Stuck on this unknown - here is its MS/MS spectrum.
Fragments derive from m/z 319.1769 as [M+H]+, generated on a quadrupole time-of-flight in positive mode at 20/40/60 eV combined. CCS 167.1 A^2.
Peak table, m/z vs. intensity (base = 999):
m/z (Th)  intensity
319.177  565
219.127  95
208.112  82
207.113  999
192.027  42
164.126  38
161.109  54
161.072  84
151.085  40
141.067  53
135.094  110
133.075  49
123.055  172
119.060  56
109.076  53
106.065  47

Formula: C16H22N4O3
Groups: amide; lactam; pyrazole
Smiles: Cn1cc(C2OCCCC2C(=O)N2CC(=O)N(C3CC3)C2)cn1
